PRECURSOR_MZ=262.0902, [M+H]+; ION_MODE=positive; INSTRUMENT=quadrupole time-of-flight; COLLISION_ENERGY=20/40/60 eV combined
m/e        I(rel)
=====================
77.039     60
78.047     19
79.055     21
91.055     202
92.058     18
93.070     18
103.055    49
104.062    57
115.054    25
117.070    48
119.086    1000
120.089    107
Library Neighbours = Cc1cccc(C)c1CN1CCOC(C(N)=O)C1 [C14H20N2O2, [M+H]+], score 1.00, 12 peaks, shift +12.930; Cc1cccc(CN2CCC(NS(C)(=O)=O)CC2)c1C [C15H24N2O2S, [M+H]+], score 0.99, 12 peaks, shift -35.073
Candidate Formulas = C7H15N7S2 (-0.4 ppm), C8H14F3NO5 (+2.0 ppm), C14H15NO2S (+2.2 ppm), C10H15NO7 (-7.4 ppm); 20 CHNOPSFCl formulas within 10 ppm
Formula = C14H15NO2S
Fragments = 119.086 C9H11+; 91.055 C7H7+; 77.039 C6H5+
Diagnostic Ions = 91.055 = benzyl/tropylium, 77.039 = phenyl
Rdbe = 8
Groups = sulfone, benzene ring, pyridine
Smiles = Cc1cc(C)cc(CS(=O)(=O)c2ccccn2)c1
